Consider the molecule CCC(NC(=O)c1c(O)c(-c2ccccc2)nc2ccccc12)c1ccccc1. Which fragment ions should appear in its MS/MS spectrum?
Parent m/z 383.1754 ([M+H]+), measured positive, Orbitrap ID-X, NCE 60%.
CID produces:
91.054 48 C7H7+
119.086 3 C9H11+
165.070 26
192.081 5 C14H10N+
204.081 14 C15H10N+
220.076 100 C15H10NO+
247.087 5 C16H11N2O+
248.071 66 C16H10NO2+
266.082 3
